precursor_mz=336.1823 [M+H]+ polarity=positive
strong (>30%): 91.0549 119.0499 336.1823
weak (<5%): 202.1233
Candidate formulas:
C19H21N5O (+1.2 ppm), C19H29NS2 (+2.6 ppm), C16H27F2NO2S (+5.9 ppm), C12H26N5O4P (+8.3 ppm); 29 CHNOPSFCl formulas within 10 ppm
Suggest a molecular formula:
C19H21N5O
Deduced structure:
Cc1ccc(C(=O)N2CCC(Nc3ncnn4cccc34)CC2)cc1
Which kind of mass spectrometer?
Bruker timsTOF Pro 2
CE:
20/40/60 eV combined
Collision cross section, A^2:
179.5
